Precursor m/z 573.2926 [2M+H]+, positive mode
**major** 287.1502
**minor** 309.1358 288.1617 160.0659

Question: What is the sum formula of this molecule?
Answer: C15H18N4O2
Question: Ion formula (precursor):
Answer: C30H37N8O4+
Question: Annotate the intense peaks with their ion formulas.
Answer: 287.1502 C15H19N4O2+
Question: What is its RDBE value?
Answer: 9
Question: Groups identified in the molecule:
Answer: lactam, aniline nitrogen, benzene ring
Question: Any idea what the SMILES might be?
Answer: c1(CNc2cccc3c2CCNC3=O)nc(C(C)C)no1
Question: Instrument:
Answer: Bruker timsTOF Pro 2
Question: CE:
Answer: 20 eV
Question: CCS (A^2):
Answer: 223.2
